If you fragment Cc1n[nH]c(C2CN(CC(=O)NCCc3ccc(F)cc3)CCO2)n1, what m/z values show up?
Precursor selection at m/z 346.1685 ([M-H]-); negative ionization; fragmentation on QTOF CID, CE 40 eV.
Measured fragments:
above 30% of base peak: 108.0569,124.0518,96.0572,123.0670,151.0990,82.0419,224.1155. 5-30%: 163.0979,95.0494,135.0666,121.0641,163.0630,109.0450,122.0724,181.1087,137.0826.
